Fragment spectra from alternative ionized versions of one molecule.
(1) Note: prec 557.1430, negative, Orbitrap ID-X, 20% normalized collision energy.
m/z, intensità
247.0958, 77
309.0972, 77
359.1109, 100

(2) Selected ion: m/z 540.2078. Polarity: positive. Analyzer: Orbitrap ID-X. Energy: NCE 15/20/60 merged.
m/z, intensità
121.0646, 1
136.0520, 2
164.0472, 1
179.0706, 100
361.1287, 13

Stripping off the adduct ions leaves 522.1736 from 557.1430 as [M+Cl]-, 522.1740 from 540.2078 as [M+NH4]+.
Chemical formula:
C25H30O12
Fragment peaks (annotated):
from the [M+NH4]+ precursor, 361.1287 C19H21O7+, 179.0706 C10H11O3+
Any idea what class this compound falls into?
Phenylpropanoids and polyketides / Tannins
Annotated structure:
COC(=O)c1c(C)cc(OC(=O)c2c(C)cc(OC)cc2OC)cc1OC1OC(CO)C(O)C(O)C1O
